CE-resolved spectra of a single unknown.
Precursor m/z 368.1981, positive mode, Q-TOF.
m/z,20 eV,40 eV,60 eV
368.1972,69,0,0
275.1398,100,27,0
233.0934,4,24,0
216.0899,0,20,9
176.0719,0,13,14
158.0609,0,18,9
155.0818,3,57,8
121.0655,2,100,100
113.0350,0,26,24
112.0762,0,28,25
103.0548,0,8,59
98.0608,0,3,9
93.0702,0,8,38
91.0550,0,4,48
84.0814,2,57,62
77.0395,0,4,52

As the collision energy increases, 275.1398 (C15H19N2O3+) gives way to 121.0655 (C8H9O+) as the dominant ion.
Adduct	[M+H]+
Formula	C21H25N3O3
Smiles	CN(C(=O)NCCc1cccc(O)c1)C1CCCN(c2ccccc2)C1=O
